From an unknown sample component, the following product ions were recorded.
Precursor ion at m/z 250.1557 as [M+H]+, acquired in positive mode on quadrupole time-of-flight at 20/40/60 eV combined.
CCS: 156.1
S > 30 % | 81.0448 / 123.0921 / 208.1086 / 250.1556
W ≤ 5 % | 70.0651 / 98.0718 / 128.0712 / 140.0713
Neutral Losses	C3H6 (propene) to 208.1086
Formula	C13H19N3O2
Smiles	CC(C)n1ccc(CN2C(=O)CC(C)(C)C2=O)n1
